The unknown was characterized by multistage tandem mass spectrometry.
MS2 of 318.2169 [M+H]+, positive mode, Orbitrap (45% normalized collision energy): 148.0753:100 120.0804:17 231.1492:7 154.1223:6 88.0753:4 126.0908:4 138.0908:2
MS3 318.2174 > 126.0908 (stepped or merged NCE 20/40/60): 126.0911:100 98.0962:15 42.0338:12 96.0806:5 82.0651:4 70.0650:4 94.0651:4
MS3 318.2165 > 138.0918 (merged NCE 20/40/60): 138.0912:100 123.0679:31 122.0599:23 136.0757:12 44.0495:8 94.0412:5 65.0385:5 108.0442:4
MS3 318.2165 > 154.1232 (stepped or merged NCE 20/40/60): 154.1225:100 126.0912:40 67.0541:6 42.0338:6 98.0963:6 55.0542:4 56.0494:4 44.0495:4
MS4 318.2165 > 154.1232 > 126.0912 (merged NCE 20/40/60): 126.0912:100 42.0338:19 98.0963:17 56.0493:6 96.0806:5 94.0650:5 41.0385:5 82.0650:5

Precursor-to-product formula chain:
C18H28N3O2+ -(C11H16N2O)-> C7H12NO+
C18H28N3O2+ -(C10H16N2O)-> C8H12NO+
C18H28N3O2+ -(C9H12N2O)-> C9H16NO+ -(C2H4)-> C7H12NO+
FORMULA: C18H27N3O2
SMILES: CN(C)c1cccc(C(=O)NCC2(N3CCOCC3)CCC2)c1
